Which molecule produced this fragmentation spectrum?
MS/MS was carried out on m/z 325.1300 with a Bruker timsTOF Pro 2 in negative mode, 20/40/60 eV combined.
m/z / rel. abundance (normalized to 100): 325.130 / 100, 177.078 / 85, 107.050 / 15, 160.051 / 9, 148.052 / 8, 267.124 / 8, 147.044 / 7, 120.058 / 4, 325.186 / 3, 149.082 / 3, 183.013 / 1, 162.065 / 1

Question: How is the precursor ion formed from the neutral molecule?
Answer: [M-H]-
Question: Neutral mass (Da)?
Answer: 326.1379
Question: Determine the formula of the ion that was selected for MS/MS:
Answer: C17H17N4O3-
Question: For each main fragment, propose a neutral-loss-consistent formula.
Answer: 267.124 C15H15N4O-, 177.078 C8H9N4O-, 160.051 C8H6N3O-, 148.052 C7H6N3O-, 107.050 C7H7O-
Question: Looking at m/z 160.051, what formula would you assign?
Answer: C8H6N3O-
Question: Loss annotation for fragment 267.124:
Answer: C2H2O2
Question: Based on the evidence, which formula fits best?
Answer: C17H18N4O3
Question: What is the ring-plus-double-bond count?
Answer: 11
Question: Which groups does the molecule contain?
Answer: amide; benzene ring; furan
Question: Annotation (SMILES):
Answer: Cc1ccc(OCC(=O)NCCc2nnc(-c3ccco3)[nH]2)cc1
Question: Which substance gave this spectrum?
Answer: N-{2-[5-(furan-2-yl)-4H-1,2,4-triazol-3-yl]ethyl}-2-(4-methylphenoxy)acetamide
